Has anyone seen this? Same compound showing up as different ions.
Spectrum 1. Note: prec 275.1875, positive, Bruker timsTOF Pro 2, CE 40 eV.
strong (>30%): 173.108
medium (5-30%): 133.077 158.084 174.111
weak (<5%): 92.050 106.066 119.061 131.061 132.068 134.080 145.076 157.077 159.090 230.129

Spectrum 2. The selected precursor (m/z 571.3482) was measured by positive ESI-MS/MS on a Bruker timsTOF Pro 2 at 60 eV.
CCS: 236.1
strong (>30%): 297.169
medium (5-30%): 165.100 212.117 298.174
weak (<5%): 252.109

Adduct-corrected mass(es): 274.1802 from 275.1875 as [M+H]+, 274.1795 from 571.3482 as [2M+Na]+.
formula: C15H22N4O
fragments: from the [2M+Na]+ precursor, 297.169 C15H22N4NaO+; 212.117 C11H15N3Na+; 165.100 C7H14N2NaO+
smiles: CN(C)CC(=O)NC(C)(C)c1nc2ccccc2n1C
